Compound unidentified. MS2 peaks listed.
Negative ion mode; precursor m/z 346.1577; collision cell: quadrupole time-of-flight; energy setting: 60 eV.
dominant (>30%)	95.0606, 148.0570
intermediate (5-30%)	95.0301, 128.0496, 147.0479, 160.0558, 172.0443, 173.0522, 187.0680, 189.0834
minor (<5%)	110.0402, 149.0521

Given [M-H]-, one obtains M = 346.1577 + 1.0073 = 347.1650 Da.
Elemental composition C18H22FN3O3 (+1.3 ppm, RDBE 9), picked from 51 formulas within 10 ppm.
Given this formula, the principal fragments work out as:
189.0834 C11H10FN2-, loss of C7H11NO3
187.0680 C11H8FN2-, loss of C7H13NO3
173.0522 C10H6FN2-, loss of C8H15NO3
172.0443 C10H5FN2-, loss of C8H16NO3
160.0558 C10H7FN-, loss of C8H14N2O3
95.0606 C5H7N2-, loss of C13H14FNO3
95.0301 C6H4F-, loss of C12H17N3O3
Proposed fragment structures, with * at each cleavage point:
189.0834 *c1c(C)nn(-c2ccc(F)cc2)c1C
187.0680 *c1c(C)nn(-c2ccc(F)cc2)c1C
95.0606 *c1c(C)nn(*)c1C
95.0301 *c1ccc(F)cc1
The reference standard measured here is (2R)-2-{[1-(4-fluorophenyl)-3,5-dimethyl-1H-pyrazol-4-yl]formamido}-4-methylpentanoic acid, C18H22FN3O3, O=C(NC(CC(C)C)C(=O)O)c1c(C)nn(-c2ccc(F)cc2)c1C.
